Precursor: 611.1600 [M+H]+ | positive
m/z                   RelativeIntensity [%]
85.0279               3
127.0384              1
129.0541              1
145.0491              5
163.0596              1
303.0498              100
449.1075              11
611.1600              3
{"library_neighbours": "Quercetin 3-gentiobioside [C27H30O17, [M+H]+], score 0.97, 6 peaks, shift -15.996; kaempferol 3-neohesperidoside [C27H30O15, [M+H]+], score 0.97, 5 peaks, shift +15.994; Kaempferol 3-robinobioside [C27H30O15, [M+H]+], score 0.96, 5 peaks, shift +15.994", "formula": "C27H30O16", "rdbe": "13", "class": "Phenylpropanoids and polyketides > Flavonoids", "groups": "phenol; alcohol; glycoside; benzene ring", "smiles": "CC1OC(Oc2cc(O)c3c(=O)c(O)c(-c4ccc(O)cc4)oc3c2O)C(O)C(OC2OC(CO)C(O)C(O)C2O)C1O", "name": "Rhodiosin", "main_genus": "Rhodiola", "instrument": "Orbitrap ID-X", "collision_energy": "15% (normalized)"}
